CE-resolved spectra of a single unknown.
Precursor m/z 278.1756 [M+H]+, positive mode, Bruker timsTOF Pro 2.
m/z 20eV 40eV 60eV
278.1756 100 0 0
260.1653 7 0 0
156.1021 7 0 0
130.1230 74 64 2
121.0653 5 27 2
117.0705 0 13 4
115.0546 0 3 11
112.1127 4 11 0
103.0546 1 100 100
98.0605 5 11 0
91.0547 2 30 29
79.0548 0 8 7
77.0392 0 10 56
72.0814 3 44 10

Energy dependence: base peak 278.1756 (C16H24NO3+) at low CE -> 103.0546 (C8H7+) at high CE.
1. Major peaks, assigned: 130.1230 C7H16NO+, 121.0653 C8H9O+, 117.0705 C9H9+, 115.0546 C9H7+, 112.1127 C7H14N+, 103.0546 C8H7+, 98.0605 C5H8NO+, 91.0547 C7H7+
2. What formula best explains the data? C16H23NO3
3. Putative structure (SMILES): CC1COC(C)(C)CN1C(=O)C(O)Cc1ccccc1
4. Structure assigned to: (2S)-2-hydroxy-3-phenyl-1-[(5S)-2,2,5-trimethylmorpholin-4-yl]propan-1-one
